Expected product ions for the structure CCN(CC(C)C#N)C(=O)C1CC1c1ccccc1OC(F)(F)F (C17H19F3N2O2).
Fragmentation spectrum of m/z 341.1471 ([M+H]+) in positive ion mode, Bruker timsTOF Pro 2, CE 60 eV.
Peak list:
strong (>30%): 115.0551
medium (5-30%): 109.0456 125.0395 [C7H6FO+] 133.0456 143.0498 144.0572 [C10H8O+] 145.0458 [C7H7F2O+] 211.0367 [C11H6F3O+]
weak (<5%): 89.0390 [C7H5+] 91.0547 [C7H7+] 130.0661 131.0499 135.0610 140.0502 142.0423 143.0737
Collision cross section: 171.7
